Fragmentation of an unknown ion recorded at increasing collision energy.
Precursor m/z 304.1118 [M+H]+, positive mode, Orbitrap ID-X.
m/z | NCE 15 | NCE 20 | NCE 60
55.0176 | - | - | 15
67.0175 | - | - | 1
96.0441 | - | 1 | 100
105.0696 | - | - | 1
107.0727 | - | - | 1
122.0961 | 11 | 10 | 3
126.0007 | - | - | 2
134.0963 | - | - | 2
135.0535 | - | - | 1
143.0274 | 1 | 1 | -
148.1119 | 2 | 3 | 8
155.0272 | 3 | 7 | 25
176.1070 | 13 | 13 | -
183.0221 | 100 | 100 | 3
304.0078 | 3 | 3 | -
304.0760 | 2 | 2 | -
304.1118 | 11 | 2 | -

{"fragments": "183.0221 C7H7N2O2S+; 155.0272 C6H7N2OS+; 122.0961 C8H12N+", "formula": "C15H17N3O2S", "smiles": "Cc1ccc(C)c(NC(=O)CSc2nc(=O)cc(C)[nH]2)c1"}
